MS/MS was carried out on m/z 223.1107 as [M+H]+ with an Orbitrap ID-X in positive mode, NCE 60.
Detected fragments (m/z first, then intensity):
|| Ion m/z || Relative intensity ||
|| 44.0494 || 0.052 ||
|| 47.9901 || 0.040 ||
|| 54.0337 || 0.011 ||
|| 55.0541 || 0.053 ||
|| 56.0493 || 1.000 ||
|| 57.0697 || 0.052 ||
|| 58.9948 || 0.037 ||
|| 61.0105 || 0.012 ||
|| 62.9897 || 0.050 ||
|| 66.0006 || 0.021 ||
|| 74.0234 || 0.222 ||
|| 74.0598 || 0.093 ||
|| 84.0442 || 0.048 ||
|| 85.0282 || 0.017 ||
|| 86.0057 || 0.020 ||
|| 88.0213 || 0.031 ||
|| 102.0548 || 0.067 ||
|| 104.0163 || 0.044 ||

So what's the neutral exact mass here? 222.1038
Formulas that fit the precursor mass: C8H18N2O3S (-1.8 ppm), C9H11FN6 (+2.3 ppm), C6H12F2N6O (-2.9 ppm), C16H14O (-4.7 ppm); 5 CHNOPSFCl formulas within 5 ppm
Elemental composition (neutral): C8H18N2O3S
Which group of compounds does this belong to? Amino acids, peptides, and analogues
Which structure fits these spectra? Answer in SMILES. CCCCS(=N)(=O)CCC(N)C(=O)O
Common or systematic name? l-buthionine sulfoximine
